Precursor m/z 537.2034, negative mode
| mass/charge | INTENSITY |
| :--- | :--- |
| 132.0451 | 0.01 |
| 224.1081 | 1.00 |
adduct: [2M-H]-
formula: C16H15NO3
fragments: 224.1081 C15H14NO-
rdbe: 10
smiles: Cc1cccc(C(=O)Nc2cccc(CC(=O)O)c2)c1
name: 2-[3-(3-methylbenzamido)phenyl]acetic acid
instrument: Bruker timsTOF Pro 2
collision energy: 60 eV
ccs: 222.1
